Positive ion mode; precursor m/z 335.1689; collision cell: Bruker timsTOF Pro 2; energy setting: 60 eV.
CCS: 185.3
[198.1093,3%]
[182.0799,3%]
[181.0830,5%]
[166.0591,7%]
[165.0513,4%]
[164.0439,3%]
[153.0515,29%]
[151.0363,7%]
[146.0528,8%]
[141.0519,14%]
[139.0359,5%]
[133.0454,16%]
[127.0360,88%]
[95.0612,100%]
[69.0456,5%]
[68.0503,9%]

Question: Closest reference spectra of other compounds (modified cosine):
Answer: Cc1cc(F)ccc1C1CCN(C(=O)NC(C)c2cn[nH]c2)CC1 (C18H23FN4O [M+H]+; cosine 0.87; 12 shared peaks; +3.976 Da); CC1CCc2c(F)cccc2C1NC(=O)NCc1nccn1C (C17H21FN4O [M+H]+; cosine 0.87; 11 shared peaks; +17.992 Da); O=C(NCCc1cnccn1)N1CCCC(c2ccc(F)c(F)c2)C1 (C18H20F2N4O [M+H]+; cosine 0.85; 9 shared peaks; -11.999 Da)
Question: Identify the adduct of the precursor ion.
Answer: [M+H]+
Question: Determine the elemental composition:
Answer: C17H20F2N4O
Question: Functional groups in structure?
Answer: urea; benzene ring; piperidine; pyrazole; aryl fluoride
Question: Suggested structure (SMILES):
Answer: N(C(=O)N1CCC(c2ccc(F)c(F)c2)CC1)C(C)c1cn[nH]c1
